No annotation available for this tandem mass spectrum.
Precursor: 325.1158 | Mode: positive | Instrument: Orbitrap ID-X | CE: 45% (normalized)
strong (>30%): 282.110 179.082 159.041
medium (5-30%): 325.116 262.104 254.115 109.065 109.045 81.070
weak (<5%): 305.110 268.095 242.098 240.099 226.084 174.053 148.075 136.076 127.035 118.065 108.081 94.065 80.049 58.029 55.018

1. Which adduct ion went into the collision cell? [M+H]+
2. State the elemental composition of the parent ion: C16H16F3N2O2+
3. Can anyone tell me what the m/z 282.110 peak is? C15H15F3NO+
4. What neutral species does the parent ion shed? CHNO (isocyanic acid) to 282.110
5. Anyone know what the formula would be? C16H15F3N2O2
6. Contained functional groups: ketone, urea, benzene ring, trifluoromethyl
7. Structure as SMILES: CN1C(=O)NC(c2cccc(C(F)(F)F)c2)C2=C1CCCC2=O
